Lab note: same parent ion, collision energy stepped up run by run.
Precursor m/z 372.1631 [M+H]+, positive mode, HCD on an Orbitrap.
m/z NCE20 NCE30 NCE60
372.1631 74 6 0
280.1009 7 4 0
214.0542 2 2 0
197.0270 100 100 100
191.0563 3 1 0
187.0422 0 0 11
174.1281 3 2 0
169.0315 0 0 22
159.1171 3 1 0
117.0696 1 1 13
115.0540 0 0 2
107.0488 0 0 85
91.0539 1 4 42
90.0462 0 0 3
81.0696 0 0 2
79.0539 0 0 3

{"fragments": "197.0270 C9H9O3S+; 169.0315 C8H9O2S+; 117.0696 C9H9+; 107.0488 C7H7O+; 91.0539 C7H7+", "formula": "C21H25NO3S", "smiles": "Cc1ccc(S(C)(=O)=O)cc1C(=O)N1CCCCC1Cc1ccccc1"}
